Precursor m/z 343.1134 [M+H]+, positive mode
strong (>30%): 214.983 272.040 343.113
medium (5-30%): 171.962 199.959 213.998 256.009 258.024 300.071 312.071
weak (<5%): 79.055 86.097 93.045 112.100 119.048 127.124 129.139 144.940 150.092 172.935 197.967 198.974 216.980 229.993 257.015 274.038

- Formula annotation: C14H23BrN4O
- Which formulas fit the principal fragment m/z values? 272.040 C10H15BrN3O+, 214.983 C7H8BrN2O+, 213.998 C7H9BrN3+
- If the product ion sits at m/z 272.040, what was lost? C4H9N
- Index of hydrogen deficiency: 5
- Inferred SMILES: CC(C)c1n[nH]c(C(=O)N2CCN(C)C(C)C2C)c1Br
- Instrument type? Bruker timsTOF Pro 2
- Energy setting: 20/40/60 eV combined
- Collision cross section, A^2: 178.0
